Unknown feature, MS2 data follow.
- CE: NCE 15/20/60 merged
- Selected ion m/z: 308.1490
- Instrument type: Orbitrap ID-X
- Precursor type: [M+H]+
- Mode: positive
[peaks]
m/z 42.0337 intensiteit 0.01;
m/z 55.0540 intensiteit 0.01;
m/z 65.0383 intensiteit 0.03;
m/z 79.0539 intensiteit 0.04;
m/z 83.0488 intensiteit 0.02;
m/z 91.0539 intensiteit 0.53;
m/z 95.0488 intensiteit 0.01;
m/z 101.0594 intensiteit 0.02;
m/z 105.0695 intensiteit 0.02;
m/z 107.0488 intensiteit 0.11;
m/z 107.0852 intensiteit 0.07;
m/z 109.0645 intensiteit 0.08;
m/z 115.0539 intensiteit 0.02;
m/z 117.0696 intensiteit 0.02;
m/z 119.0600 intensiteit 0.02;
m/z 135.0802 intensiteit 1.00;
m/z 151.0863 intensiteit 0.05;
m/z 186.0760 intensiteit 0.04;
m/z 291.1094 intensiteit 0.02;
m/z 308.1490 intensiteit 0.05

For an [M+H]+ ion, the uncharged species has mass 308.1490 - 1.0073 = 307.1417 Da.
My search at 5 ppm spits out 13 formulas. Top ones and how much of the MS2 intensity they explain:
C16H21NO5 -0.8 ppm, 97%
C10H22N5O4P +2.5 ppm, 96%
C9H21N7O3S -3.0 ppm, 97%
C9H18FN7O4 +4.2 ppm, 96%
Coverage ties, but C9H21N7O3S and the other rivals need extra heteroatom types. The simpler C16H21NO5 is right (-0.8 ppm; RDBE 7).
Given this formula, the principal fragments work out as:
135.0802 C9H11O+, loss of C7H11NO4
109.0645 C7H9O+, loss of C9H13NO4
107.0852 C8H11+, loss of C8H11NO5
107.0488 C7H7O+, loss of C9H15NO4
91.0539 C7H7+, loss of C9H15NO5; benzyl/tropylium
Our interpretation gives rac-(2R,3R,5R)-5-{[(2-ethoxyphenyl)methyl]carbamoyl}-3-methyloxolane-2-carboxylic acid (C16H21NO5): CCOc1ccccc1CNC(=O)C1CC(C)C(C(=O)O)O1
